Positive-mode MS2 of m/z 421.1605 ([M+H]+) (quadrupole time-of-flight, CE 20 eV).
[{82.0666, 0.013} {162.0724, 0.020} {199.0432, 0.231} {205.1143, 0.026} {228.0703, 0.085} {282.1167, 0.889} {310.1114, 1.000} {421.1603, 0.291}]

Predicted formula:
C21H25FN2O4S
Give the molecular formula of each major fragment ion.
310.1114 C15H20NO4S+
Anyone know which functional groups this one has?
amide, sulfonamide, benzene ring, piperidine, aryl fluoride
In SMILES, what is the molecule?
CCCOc1ccc(S(=O)(=O)N2CCC(C(=O)Nc3ccc(F)cc3)CC2)cc1
